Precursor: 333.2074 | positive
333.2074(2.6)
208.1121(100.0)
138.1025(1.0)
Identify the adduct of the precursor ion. [M+H]+. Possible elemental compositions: C21H24N4 (+0.1 ppm), C17H29FO5 (+0.7 ppm), C10H27ClF2N8 (-4.2 ppm); 11 CHNOPSFCl formulas within 5 ppm. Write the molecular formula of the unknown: C21H24N4. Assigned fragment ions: 208.1121 C15H14N+. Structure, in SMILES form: CCn1c2ccccc2c2cc(CNCCCn3ccnc3)ccc21. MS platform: Orbitrap ID-X. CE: NCE 30%.
